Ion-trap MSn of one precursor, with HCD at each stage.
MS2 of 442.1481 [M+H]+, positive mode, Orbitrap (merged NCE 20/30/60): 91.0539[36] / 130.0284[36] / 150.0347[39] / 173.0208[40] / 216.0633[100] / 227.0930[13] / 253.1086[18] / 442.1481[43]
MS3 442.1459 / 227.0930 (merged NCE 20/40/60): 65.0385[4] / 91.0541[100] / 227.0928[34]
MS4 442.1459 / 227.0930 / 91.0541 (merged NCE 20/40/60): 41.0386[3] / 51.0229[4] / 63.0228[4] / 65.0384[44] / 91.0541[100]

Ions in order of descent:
C22H19F3N5O2+, minus C10H8F3NO gives C12H11N4O+, minus C5H4N4O gives C7H7+
Formula	C22H18F3N5O2
Smiles	O=C(NCCn1ncc2c(=O)n(Cc3ccccc3)cnc21)c1ccccc1C(F)(F)F
